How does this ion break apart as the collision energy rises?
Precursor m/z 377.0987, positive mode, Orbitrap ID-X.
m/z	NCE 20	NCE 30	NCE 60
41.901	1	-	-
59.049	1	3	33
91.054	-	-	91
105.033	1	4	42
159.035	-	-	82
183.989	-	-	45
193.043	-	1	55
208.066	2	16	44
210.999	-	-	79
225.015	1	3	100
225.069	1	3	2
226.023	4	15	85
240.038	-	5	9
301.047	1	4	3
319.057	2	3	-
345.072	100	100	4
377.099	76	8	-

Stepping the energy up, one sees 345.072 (C17H17N2O2S2+) lose its lead to 225.015 (C9H9N2OS2+).
ADDUCT: [M+H]+
FRAGMENTS: 345.072 C17H17N2O2S2+; 226.023 C9H10N2OS2+; 225.015 C9H9N2OS2+; 210.999 C8H7N2OS2+; 208.066 C10H12N2OS+; 193.043 C9H9N2OS+; 183.989 C7H6NOS2+; 105.033 C7H5O+
FORMULA: C18H20N2O3S2
SMILES: COCCn1c(SCC(=O)c2ccccc2)nc2c(c1=O)SC(C)C2
